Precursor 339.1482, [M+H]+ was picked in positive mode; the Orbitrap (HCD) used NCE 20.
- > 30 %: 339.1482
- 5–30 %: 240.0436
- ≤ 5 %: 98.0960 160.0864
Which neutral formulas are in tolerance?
C15H22N4O3S (-1.0 ppm), C10H23ClN8OS (+1.5 ppm), C10H22F4N4O2S (+2.9 ppm); 23 CHNOPSFCl formulas within 5 ppm
Candidate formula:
C15H22N4O3S
Fragment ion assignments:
240.0436 C9H10N3O3S+; 98.0960 C6H12N+
Calculate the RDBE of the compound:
7
SMILES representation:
Cc1nnc(-c2c(C)[nH]c(C)c2S(=O)(=O)N2CCCC(C)C2)o1
